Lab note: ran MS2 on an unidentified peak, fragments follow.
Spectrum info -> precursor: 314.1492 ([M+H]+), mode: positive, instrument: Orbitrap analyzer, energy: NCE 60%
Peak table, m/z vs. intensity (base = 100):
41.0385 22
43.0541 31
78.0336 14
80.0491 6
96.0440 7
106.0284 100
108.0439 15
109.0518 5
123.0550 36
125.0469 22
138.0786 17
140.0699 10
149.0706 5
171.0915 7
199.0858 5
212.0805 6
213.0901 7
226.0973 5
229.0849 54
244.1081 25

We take [M+H]+, so the intact neutral weighs 314.1492 - 1.0073 = 313.1419 Da.
Within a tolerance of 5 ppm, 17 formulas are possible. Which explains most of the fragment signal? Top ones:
C11H20N7O2P +1.0 ppm, 100%
C17H19N3O3 -2.3 ppm, 100%
C10H16FN9O2 +2.6 ppm, 100%
Rather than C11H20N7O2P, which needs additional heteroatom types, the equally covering C17H19N3O3 is selected (-2.3 ppm, RDBE 10).
Assigned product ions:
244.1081 C13H14N3O2+, loss of C4H6O
171.0915 C11H11N2+, loss of C6H9NO3
138.0786 C7H10N2O+, loss of C10H10NO2
123.0550 C6H7N2O+, loss of C11H13NO2
108.0439 C6H6NO+, loss of C11H14N2O2
106.0284 C6H4NO+, loss of C11H16N2O2
78.0336 C5H4N+, loss of C12H16N2O3
43.0541 C3H7+, loss of C14H13N3O3
41.0385 C3H5+, loss of C14H15N3O3
Parts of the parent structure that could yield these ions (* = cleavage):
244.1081 *Nc1ccc(NC(=O)c2cccnc2)cc1OC
138.0786 *Nc1ccc(N*)c(OC)c1
123.0550 *NC(=O)c1cccnc1
108.0439 *C(=O)c1cccnc1
Solution: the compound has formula C17H19N3O3 and SMILES COc1cc(NC(=O)c2cccnc2)ccc1NC(=O)C(C)C.
